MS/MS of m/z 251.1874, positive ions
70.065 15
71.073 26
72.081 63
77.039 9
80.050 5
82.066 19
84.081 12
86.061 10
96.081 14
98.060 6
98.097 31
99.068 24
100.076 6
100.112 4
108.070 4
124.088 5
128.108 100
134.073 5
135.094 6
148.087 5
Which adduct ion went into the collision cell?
[M+H]+
Molecular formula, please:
C13H22N4O
Looking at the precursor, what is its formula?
C13H23N4O+
Peak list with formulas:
128.108 C7H14NO+; 98.097 C6H12N+; 82.066 C5H8N+; 72.081 C4H10N+; 71.073 C4H9N+
Any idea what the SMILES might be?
CC1COCCN(Cc2nnc(C3CC3)n2C)C1
Which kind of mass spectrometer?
Bruker timsTOF Pro 2
Collision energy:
60 eV
CCS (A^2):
159.2
